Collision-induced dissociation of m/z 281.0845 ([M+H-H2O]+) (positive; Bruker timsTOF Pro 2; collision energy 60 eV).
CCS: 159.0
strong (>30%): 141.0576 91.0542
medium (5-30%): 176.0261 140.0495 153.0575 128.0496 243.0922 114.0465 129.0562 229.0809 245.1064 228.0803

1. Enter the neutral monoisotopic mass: 298.0873
2. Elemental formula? C17H15ClN2O
3. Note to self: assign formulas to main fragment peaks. 176.0261 C10H7ClN+, 141.0576 C10H7N+, 91.0542 C7H7+
4. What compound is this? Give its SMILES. OCc1ccccc1NCc1cc(Cl)cc2cccnc12
